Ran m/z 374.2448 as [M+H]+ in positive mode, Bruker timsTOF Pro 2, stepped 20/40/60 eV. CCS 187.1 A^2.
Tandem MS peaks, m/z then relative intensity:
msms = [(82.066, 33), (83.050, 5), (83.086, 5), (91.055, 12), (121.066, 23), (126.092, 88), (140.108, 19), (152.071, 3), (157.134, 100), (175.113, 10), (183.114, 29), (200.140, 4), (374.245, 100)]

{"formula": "C21H31N3O3", "smiles": "CNC(=O)CC1CCN(C(=O)NCC2(c3ccccc3OC)CCC2)CC1"}
